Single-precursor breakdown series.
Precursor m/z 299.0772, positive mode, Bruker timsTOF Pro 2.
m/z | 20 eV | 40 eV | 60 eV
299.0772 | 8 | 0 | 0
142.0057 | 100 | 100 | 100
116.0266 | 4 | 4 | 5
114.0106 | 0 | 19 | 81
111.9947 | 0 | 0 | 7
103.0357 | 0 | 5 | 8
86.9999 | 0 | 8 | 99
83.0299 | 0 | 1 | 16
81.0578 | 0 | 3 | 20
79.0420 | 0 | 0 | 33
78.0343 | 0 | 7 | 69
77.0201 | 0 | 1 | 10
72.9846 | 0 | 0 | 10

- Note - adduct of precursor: [M+H]+
- Give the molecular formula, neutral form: C11H14ClF3N2O2
- Compound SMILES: CCC(NC(=O)c1cc(Cl)cn1C)C(O)C(F)(F)F
